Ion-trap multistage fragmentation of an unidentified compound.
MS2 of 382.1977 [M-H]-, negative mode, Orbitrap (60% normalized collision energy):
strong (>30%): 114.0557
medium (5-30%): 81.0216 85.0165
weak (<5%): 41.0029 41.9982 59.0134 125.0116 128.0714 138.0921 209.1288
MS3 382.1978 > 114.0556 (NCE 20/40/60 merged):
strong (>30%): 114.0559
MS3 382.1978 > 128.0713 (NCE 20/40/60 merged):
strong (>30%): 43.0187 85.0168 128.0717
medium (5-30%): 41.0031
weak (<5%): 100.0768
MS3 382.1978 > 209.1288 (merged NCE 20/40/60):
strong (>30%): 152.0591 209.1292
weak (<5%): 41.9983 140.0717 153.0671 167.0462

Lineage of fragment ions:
C18H28N3O6- -(C13H20N2O4)-> C5H8NO2-
C18H28N3O6- -(C12H18N2O4)-> C6H10NO2-
C18H28N3O6- -(C7H11NO4)-> C11H17N2O2-
- Molecular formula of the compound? C18H29N3O6
- 2D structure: CCCNC(=O)C1OC1C(=O)NC(C(=O)N1CCCC1C(=O)O)C(C)CC
